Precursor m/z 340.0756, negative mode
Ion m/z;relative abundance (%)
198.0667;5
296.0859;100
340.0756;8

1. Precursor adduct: [M-H]-
2. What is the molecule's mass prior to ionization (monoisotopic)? 341.0834
3. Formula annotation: C17H15N3O3S
4. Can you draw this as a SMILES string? O=C(Cc1cccs1)NCc1cccc(-n2ccc(C(=O)O)n2)c1
5. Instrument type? Orbitrap ID-X
6. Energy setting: NCE 15%
